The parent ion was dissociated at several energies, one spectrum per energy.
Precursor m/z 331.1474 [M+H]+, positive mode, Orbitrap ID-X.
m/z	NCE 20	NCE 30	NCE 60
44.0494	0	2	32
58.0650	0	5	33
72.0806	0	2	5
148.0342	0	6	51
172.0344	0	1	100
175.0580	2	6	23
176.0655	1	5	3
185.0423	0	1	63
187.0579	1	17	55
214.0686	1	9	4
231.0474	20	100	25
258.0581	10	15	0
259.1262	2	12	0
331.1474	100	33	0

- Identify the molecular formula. C18H22N2O2S
- Which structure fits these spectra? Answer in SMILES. CCOC(=O)C(C#N)(CCN(C)C)c1csc2ccc(C)cc12
